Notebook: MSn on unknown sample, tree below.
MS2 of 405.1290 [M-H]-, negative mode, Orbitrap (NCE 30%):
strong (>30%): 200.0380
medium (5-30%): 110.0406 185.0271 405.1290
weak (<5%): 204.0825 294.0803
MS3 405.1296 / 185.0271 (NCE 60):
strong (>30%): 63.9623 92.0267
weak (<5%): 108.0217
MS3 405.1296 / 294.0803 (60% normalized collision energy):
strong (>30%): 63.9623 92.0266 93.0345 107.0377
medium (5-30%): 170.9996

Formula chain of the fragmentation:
C20H22FN2O4S-, minus C12H13FN2O gives C8H9O3S-
C20H22FN2O4S-, minus C6H6FN gives C14H16NO4S-
Formula	C20H23FN2O4S
Smiles	C1CC(C(=O)Nc2ccc(F)cc2)CCN1S(=O)(=O)c1cccc(OCC)c1
